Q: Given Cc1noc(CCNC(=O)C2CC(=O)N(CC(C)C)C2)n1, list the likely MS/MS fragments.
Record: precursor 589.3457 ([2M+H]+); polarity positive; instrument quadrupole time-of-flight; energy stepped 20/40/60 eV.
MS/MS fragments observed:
<mz>200.0813</mz><i>141</i> <mz>295.1749</mz><i>1000</i>
Ion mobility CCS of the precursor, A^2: 229.8
